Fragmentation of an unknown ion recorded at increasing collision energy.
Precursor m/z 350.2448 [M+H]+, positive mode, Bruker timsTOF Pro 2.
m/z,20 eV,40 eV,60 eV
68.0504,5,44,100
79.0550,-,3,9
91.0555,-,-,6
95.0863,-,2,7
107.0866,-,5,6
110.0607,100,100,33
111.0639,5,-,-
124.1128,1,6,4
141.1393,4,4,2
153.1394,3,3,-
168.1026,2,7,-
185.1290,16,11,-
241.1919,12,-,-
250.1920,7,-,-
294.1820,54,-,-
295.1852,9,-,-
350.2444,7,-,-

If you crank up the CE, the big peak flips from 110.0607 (C6H8NO+) to 68.0504 (C4H6N+).
FORMULA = C19H31N3O3
SMILES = Cc1noc(C)c1CNC1CCC2(CC1)CN(C(=O)OC(C)(C)C)C2
NAME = tert-butyl 7-{[(3,5-dimethyl-1,2-oxazol-4-yl)methyl]amino}-2-azaspiro[3.5]nonane-2-carboxylate
